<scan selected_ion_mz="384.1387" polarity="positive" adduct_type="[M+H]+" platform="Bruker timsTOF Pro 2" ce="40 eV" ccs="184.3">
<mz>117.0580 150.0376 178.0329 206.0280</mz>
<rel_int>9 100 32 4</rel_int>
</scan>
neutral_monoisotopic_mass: 383.1304. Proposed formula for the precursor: C20H22N3O3S+. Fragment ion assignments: 206.0280 C10H8NO2S+, 178.0329 C9H8NOS+, 150.0376 C8H8NS+, 117.0580 C8H7N+. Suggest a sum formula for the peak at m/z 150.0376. C8H8NS+. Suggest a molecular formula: C20H21N3O3S. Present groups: amide; lactam; aniline nitrogen; thioether; benzene ring; morpholine. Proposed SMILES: O=C(CN1C(=O)CSc2ccccc21)Nc1ccccc1N1CCOCC1.
